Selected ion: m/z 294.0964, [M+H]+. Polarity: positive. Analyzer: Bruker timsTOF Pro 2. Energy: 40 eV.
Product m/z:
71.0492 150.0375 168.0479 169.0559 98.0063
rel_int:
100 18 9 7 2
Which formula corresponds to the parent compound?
C15H16FNO2S
Annotated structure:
Cc1ccc(OCc2csc(C3CCCO3)n2)cc1F
